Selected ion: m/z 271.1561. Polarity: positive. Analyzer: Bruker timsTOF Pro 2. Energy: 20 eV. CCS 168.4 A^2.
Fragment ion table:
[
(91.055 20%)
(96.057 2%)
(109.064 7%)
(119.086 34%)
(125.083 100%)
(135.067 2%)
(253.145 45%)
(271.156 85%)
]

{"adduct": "[M+H]+", "neutral_mass": "270.1481", "formula": "C15H18N4O", "rdbe": "9", "groups": "amide, aniline nitrogen, benzene ring, pyrimidine", "smiles": "C(C)C(C(=O)NCc1nccc(N)n1)c1ccccc1", "name": "N-[(4-aminopyrimidin-2-yl)methyl]-2-phenylbutanamide"}
